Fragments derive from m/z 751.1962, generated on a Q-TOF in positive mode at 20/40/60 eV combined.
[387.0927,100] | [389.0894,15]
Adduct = [2M+Na]+
Formula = C16H20N4O2S2
